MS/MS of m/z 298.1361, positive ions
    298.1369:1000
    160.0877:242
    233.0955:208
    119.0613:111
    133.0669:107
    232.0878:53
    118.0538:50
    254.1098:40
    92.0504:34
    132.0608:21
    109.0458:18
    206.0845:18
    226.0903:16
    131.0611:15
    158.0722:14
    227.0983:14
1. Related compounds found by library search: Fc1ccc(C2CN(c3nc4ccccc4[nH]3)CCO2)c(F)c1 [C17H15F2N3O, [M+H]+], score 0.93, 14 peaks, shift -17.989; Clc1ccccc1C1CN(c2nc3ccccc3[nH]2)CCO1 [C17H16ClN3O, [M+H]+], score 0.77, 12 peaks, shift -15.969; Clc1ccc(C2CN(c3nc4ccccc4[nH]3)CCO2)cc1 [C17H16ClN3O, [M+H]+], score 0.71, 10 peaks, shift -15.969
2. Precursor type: [M+H]+
3. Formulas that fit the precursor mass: C9H18ClF2N7 (+2.7 ppm), C17H16FN3O (+3.6 ppm), C13H22ClF2NO2 (-6.4 ppm), C20H15N3 (+7.5 ppm), C12H16F5N3 (+8.0 ppm); 26 CHNOPSFCl formulas within 10 ppm
4. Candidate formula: C17H16FN3O
5. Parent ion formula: C17H17FN3O+
6. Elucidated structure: Fc1ccccc1C1CN(c2nc3ccccc3[nH]2)CCO1
7. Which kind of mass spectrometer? Bruker timsTOF Pro 2
8. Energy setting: stepped 20/40/60 eV
9. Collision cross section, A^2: 169.5
